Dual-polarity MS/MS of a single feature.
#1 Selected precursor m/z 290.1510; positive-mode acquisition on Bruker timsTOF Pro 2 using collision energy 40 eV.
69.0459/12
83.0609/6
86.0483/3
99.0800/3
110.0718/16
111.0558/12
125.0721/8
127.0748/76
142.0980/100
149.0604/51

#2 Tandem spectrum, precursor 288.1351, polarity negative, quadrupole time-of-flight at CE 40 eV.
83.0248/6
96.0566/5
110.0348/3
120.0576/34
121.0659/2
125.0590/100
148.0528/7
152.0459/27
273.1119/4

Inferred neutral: 289.1437 from 290.1510 as [M+H]+; 289.1424 from 288.1351 as [M-H]-
Question: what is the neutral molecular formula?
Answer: C15H19N3O3
Question: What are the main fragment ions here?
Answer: from the [M+H]+ precursor, 149.0604 C9H9O2+, 142.0980 C6H12N3O+, 125.0721 C6H9N2O+, 111.0558 C5H7N2O+, 110.0718 C5H8N3+
Question: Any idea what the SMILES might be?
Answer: CCc1ccc(C(=O)Nc2c(C)nn(C)c2OC)c(O)c1
